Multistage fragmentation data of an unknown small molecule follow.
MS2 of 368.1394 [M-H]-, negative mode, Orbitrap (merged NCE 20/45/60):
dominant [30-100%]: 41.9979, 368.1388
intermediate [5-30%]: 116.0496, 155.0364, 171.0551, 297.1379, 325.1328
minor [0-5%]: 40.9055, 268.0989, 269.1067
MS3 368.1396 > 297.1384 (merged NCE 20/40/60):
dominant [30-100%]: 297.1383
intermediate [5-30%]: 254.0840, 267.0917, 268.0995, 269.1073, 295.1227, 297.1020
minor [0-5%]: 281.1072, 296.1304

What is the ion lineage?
C23H18N3O2- -(C2HNO2)-> C21H17N2-
Q: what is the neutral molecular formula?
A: C23H19N3O2
Q: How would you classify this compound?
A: Organoheterocyclic compounds > Indoles and derivatives > Indoles
Q: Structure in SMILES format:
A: O=C1NC(=O)C(c2cn3c4c(cccc24)CCC3)C1c1c[nH]c2ccccc12
Q: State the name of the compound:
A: Tivantinib
